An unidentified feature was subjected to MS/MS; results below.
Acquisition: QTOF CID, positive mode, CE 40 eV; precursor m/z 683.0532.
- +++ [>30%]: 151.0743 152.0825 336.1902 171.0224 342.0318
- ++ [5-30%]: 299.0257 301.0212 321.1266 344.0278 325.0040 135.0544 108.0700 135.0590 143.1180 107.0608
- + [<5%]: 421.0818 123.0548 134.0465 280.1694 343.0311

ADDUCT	[2M+H]+
NEUTRAL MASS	341.0237
PRECURSOR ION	C26H25Cl2N6O8S2+
FORMULA	C13H12ClN3O4S
SMILES	c1cc(NC(N)=O)cc(NS(=O)(=O)c2cc(Cl)ccc2O)c1
